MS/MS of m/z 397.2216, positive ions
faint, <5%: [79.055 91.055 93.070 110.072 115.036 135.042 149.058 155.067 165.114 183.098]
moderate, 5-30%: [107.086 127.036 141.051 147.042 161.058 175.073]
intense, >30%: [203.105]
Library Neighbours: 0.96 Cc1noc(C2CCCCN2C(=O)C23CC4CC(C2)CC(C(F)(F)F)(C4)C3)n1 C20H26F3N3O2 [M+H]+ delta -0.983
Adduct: [M+H]+
Neutral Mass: 396.2137
Candidate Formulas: C20H27F3N4O (+1.6 ppm), C14H32N6O5S (-2.9 ppm), C14H29F5N4O3 (-4.2 ppm), C19H37FO3S2 (-6.3 ppm); 63 CHNOPSFCl formulas within 10 ppm
Formula: C20H27F3N4O
Fragments: 203.105 C11H14F3+, 175.073 C9H10F3+, 161.058 C8H8F3+, 147.042 C7H6F3+, 141.051 C8H7F2+
Smiles: Cc1nc(C2CCCN(C(=O)C34CC5CC(C3)CC(C(F)(F)F)(C5)C4)C2)n[nH]1
Instrument: Bruker timsTOF Pro 2
Collision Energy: 60 eV
Ccs: 190.0
